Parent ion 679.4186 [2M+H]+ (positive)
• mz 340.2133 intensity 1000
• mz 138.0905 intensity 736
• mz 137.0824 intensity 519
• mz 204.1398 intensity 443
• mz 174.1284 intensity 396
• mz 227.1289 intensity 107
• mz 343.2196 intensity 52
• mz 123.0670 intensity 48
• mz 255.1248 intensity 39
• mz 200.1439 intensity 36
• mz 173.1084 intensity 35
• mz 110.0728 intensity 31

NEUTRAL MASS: 339.2059
FORMULA: C19H25N5O
SMILES: Cc1nnc2n1CCN(C(C(=O)N1CCCCC1)c1ccccc1)C2
INSTRUMENT: Bruker timsTOF Pro 2
COLLISION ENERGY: 60 eV
CCS: 266.1
